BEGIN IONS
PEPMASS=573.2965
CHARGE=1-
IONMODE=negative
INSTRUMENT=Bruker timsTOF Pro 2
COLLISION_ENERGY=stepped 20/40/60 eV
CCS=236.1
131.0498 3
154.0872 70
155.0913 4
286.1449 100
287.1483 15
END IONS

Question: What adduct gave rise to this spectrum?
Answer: [2M-H]-
Question: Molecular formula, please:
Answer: C17H21NO3
Question: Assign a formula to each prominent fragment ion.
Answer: 286.1449 C17H20NO3-, 154.0872 C8H12NO2-
Question: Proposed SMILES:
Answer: Cc1ccccc1CC(=O)N1CCC2(CC1)CC2C(=O)O
Question: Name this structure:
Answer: 6-[2-(2-methylphenyl)acetyl]-6-azaspiro[2.5]octane-1-carboxylic acid
